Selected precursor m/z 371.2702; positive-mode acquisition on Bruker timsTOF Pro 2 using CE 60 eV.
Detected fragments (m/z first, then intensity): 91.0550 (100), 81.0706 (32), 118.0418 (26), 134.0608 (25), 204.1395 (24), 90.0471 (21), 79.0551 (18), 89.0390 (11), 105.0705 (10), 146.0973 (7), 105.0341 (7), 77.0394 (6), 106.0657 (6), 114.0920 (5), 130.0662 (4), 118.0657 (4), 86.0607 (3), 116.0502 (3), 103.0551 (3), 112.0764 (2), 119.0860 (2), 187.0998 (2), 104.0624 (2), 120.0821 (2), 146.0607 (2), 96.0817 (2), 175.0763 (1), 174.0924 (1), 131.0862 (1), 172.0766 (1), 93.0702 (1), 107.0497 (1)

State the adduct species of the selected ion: [M+H]+. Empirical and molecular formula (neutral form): C23H34N2O2. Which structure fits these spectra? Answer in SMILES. c1(C(=O)N2CC(C)OC(C)C2)ccc(CNC2CCCCC2C2CC2)cc1.
